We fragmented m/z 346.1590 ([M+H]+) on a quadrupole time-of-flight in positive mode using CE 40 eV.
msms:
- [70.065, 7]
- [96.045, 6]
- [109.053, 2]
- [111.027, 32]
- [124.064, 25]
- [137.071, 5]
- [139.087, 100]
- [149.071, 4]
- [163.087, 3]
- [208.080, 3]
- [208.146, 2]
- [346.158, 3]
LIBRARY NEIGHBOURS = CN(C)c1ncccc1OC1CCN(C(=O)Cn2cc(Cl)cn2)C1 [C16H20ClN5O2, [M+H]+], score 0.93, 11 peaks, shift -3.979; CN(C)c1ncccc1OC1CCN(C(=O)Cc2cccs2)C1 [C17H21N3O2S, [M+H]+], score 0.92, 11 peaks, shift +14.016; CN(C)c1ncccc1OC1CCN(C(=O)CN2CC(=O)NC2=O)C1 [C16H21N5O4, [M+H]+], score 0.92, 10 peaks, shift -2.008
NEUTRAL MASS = 345.1511
FORMULA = C18H23N3O2S
DIAGNOSTIC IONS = 70.065 = pyrrolinium (proline/pyrrolidine immonium)
SMILES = CC(C(=O)N1CCC(Oc2cccnc2N(C)C)C1)c1cccs1
